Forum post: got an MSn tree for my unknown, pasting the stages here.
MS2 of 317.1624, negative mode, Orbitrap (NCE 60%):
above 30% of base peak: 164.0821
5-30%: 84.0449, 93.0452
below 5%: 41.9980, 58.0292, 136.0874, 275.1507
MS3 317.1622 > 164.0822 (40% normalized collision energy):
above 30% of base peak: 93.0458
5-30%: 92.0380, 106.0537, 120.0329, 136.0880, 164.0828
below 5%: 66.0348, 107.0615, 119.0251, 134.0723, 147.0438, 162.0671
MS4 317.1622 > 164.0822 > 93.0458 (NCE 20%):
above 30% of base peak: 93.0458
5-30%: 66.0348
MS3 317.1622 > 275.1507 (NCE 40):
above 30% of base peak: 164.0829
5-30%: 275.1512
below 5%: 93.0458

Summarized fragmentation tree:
C16H21N4O3- -(C8H11NO2)-> C8H10N3O- -(C3H5NO)-> C5H5N2-
C16H21N4O3- -(C2H2O)-> C14H19N4O2-
Determine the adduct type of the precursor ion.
[M-H]-
Top-ranked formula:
C16H22N4O3
Compound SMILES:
CC(=O)N1CCCC(C(=O)Nc2cc(C(=O)N(C)C)ccn2)C1
